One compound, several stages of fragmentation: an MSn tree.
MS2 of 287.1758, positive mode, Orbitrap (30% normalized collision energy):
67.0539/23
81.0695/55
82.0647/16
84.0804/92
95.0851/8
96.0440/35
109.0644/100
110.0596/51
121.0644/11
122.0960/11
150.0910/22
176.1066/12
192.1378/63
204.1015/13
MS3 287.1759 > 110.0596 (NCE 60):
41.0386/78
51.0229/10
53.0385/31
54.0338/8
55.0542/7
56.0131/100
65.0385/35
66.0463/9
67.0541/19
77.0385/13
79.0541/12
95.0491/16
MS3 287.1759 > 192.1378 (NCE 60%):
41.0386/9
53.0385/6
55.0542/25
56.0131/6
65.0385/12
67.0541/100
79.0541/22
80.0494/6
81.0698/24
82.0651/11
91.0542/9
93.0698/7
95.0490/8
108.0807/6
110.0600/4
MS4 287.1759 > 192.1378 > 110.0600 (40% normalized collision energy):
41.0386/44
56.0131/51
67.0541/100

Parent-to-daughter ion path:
C17H23N2O2+ -(C11H15NO)-> C6H8NO+
C17H23N2O2+ -(C5H5NO)-> C12H18NO+ -(C6H10)-> C6H8NO+
Question: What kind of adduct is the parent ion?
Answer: [M+H-H2O]+
Question: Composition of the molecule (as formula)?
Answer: C17H24N2O3
Question: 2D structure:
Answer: CC(O)(CC(=O)N1CCC(Oc2ccccn2)CC1)C1CC1
Question: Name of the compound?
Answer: 3-cyclopropyl-3-hydroxy-1-[4-(pyridin-2-yloxy)piperidin-1-yl]butan-1-one
